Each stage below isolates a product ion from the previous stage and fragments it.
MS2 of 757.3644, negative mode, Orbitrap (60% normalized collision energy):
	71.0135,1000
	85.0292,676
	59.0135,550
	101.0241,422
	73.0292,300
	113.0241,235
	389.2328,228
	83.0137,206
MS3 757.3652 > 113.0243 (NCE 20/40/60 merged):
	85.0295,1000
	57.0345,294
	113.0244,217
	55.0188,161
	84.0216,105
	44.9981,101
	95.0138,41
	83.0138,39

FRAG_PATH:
C37H57O16- -(C32H52O13)-> C5H5O3-
Question: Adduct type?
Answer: [M+HCOO]-
Question: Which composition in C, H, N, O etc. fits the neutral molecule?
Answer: C36H56O14
Question: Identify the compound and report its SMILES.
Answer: COC1C(O)C(C)OC(OC2C(CO)OC(OC3CC(O)C4(C)C(CCC5C4CCC4(C)C(C6=CC(=O)OC6)CCC54O)C3)C(O)C2O)C1O
